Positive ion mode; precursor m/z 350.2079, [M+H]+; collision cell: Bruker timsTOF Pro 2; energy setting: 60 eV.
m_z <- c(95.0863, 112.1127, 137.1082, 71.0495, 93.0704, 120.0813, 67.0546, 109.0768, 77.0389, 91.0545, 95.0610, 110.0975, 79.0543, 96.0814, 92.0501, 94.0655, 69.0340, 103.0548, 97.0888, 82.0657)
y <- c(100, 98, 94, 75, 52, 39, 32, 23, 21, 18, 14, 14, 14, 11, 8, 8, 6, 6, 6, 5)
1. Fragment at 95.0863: C7H11+
2. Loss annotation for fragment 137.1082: C10H15NO4
3. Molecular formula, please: C18H27N3O4
4. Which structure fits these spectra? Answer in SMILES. O=C(NC1(c2noc(C3CCOC3)n2)CCCCCC1)C1CCCO1
